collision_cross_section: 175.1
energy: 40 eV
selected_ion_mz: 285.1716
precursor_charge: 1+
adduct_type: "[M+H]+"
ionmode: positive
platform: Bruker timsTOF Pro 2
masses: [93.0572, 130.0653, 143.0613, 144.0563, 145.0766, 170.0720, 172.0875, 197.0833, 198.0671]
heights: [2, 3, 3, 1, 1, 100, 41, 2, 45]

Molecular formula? C16H20N4O. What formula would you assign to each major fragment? 198.0671 C11H8N3O+; 172.0875 C10H10N3+; 170.0720 C10H8N3+. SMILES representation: CC(C)C(C)NC(=O)c1cccc(Nc2ncccn2)c1.
